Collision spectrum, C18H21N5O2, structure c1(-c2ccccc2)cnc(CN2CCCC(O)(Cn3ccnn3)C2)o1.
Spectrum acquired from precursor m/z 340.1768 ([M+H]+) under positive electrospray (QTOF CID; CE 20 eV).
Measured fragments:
over 30%:
158.060 [C10H8NO+] 195.124 [C9H15N4O+] 340.177 [C18H22N5O2+]
5 to 30%:
103.054 253.134 [C16H17N2O+] 271.144 [C16H19N2O2+]
up to 5%:
114.092 [C6H12NO+] 322.167 [C18H20N5O+]
Ion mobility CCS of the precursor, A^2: 179.1
